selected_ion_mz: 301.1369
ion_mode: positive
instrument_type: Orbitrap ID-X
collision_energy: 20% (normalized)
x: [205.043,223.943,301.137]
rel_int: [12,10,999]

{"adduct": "[M+H]+", "formula": "C17H20N2OS", "precursor_ion": "C17H21N2OS+", "smiles": "O=C(NC1CCCCCC1)c1ccc(-c2ccsc2)nc1"}
